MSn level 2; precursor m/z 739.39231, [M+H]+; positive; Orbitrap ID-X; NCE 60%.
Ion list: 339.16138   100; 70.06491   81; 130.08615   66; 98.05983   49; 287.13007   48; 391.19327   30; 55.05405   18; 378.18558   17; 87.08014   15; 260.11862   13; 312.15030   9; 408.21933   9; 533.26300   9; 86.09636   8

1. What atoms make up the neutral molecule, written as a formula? C40H50N8O6
2. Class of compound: Amino acids, peptides, and analogues
3. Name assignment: Daclatasvir
4. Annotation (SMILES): COC(=O)NC(C(=O)N1CCCC1c1ncc(-c2ccc(-c3ccc(-c4cnc(C5CCCN5C(=O)C(NC(=O)OC)C(C)C)[nH]4)cc3)cc2)[nH]1)C(C)C
